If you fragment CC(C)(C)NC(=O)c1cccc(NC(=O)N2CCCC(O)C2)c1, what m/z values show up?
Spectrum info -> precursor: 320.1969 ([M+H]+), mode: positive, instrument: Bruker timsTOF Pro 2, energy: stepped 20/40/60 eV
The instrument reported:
      mass Height (%)
    84.081        100
    90.034          6
   102.092         46
   118.029          5
   128.071          3
   137.072          4
   146.024         28
   163.051          4
   246.124          7
   247.108         43
   264.135         78
   320.197         38
CCS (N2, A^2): 185.9
